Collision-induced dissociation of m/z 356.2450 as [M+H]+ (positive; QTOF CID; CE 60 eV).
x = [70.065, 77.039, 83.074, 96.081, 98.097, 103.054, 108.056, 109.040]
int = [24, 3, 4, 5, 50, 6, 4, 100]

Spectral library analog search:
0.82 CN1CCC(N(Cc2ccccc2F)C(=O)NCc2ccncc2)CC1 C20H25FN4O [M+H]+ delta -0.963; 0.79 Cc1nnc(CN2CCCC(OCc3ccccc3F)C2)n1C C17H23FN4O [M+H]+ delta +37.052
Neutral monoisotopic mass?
355.2372
Which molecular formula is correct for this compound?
C20H29N5O
Main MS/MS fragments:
109.040 C5H5N2O+, 108.056 C5H6N3+, 103.054 C8H7+, 98.097 C6H12N+, 96.081 C6H10N+, 83.074 C5H9N+, 77.039 C6H5+, 70.065 C4H8N+
What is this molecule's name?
1-methyl-N-{2-[methyl(1-methylpiperidin-4-yl)amino]-1-phenylethyl}-1H-pyrazole-4-carboxamide
Propose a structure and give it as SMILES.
CN1CCC(N(C)CC(NC(=O)c2cnn(C)c2)c2ccccc2)CC1
